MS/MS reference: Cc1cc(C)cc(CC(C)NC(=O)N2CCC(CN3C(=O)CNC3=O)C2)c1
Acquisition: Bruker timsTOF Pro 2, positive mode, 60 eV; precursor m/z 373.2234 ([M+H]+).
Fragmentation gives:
Strong (>30%) | 101.034 / 119.086
Medium (5-30%) | 65.038 / 68.059 / 80.049 / 82.065 / 84.081 / 110.060 / 113.036 / 114.039 / 117.070 / 127.087 / 167.081 / 167.088 / 182.097 / 184.108
Ion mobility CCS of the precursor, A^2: 184.6
